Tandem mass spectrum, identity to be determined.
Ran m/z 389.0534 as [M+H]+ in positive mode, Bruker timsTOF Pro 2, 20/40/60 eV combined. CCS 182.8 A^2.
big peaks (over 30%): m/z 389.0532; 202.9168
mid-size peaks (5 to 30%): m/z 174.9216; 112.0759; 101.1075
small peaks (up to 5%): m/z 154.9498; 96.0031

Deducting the [M+H]+ adduct from the precursor gives 389.0534 - 1.0073 = 388.0461 Da.
Elemental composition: C15H21BrN2O3S, +1.3 ppm, RDBE 6.
Annotated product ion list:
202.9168 C6H4BrOS+, loss of C9H18N2O2
174.9216 C5H4BrS+, loss of C10H18N2O3
154.9498 C6H4Br+, loss of C9H18N2O3S
112.0759 C6H10NO+, loss of C9H12BrNO2S
101.1075 C5H13N2+, loss of C10H9BrO3S
96.0031 C5H4S+, loss of C10H18BrN2O3
Substructures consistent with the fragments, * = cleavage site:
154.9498 *c1ccc(Br)cc1
101.1075 *N1CCNCC1C
Identified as 3-(4-bromobenzenesulfonyl)-2-methyl-1-(2-methylpiperazin-1-yl)propan-1-one (C15H21BrN2O3S); SMILES: c1cc(S(=O)(=O)CC(C)C(=O)N2CCNCC2C)ccc1Br
